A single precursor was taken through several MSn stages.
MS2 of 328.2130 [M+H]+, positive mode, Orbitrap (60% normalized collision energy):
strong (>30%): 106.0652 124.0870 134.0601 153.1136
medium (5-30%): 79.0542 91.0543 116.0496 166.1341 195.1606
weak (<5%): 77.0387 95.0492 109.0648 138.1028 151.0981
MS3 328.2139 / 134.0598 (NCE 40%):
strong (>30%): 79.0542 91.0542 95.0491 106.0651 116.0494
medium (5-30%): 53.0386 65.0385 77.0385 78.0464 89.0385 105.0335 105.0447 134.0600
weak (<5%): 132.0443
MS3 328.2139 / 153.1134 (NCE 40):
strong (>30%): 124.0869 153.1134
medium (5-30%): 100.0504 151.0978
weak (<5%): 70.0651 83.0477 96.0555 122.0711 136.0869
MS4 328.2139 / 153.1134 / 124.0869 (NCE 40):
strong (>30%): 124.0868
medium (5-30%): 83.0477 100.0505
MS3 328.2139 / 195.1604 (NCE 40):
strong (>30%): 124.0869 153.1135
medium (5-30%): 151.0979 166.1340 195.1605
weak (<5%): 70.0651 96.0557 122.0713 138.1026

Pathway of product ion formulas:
C18H26N5O+, minus C10H18N4 gives C8H8NO+
C18H26N5O+, minus C11H13NO gives C7H13N4+, minus CH3N gives C6H10N3+
C18H26N5O+, minus C8H7NO gives C10H19N4+
Q: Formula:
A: C18H25N5O
Q: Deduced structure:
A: CNc1ccccc1C(=O)N1CCCC(c2nncn2C(C)C)C1
